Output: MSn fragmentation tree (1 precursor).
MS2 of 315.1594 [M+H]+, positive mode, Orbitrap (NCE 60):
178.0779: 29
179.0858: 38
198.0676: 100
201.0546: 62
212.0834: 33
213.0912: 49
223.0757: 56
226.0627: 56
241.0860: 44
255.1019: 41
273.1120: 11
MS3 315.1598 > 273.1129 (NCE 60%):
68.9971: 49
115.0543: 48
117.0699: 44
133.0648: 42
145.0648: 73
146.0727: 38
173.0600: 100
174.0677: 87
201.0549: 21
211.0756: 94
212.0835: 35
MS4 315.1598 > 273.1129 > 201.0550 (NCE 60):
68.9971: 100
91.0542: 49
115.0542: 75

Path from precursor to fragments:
C19H23O4+ -(C3H6)-> C16H17O4+ -(C4H8O)-> C12H9O3+
Formula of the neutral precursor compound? C19H22O4
Is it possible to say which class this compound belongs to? Phenylpropanoids and polyketides > Coumarins and derivatives > Furanocoumarins
Which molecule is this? Rutamarin alcohol
Translate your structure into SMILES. C=CC(C)(C)c1cc2cc3c(cc2oc1=O)OC(C(C)(C)O)C3
Found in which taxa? Ruta chalepensis, Ruta graveolens, Clausena anisata and 3 more
